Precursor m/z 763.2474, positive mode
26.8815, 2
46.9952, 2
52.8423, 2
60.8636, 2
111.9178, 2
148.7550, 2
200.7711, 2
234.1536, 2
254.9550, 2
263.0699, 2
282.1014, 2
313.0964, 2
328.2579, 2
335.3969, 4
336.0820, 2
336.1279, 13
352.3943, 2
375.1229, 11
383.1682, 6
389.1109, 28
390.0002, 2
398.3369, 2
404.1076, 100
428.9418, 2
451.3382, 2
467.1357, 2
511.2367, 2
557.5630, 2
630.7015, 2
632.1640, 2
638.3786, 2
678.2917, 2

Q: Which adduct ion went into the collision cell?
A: [2M+H]+
Q: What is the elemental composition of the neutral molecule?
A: C19H18F3NO4
Q: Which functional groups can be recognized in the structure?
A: carboxylic acid, amide, benzene ring, trifluoromethyl
Q: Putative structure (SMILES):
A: CC(C(=O)O)c1cccc(NC(=O)Cc2cccc(OCC(F)(F)F)c2)c1
Q: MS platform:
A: Bruker timsTOF Pro 2
Q: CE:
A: 20/40/60 eV combined
Q: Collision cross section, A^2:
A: 249.8
